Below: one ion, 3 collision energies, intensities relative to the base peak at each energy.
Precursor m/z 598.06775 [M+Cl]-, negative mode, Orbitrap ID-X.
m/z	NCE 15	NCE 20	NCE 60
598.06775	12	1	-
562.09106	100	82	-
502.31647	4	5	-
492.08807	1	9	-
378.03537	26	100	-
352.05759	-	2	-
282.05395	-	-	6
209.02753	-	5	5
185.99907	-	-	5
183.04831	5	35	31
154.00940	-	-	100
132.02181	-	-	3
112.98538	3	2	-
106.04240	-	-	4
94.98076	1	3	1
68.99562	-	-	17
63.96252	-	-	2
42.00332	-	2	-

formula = C25H20F7NO4S
smiles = CCS(=O)(=O)c1ccc(CC(=O)Nc2ccc(-c3ccc(C(O)(C(F)(F)F)C(F)(F)F)cc3F)cc2)cc1
